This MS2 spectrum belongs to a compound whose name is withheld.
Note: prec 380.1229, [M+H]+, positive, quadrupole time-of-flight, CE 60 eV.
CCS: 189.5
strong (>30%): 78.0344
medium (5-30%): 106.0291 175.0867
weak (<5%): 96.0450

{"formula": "C18H16F3N3O3", "groups": "amide, benzene ring, pyridine, pyrrolidine, trifluoromethyl", "smiles": "O=C(Nc1ccc(OC(F)(F)F)cc1)C1CCCN1C(=O)c1ccccn1", "name": "(2S)-1-(pyridine-2-carbonyl)-N-[4-(trifluoromethoxy)phenyl]pyrrolidine-2-carboxamide"}
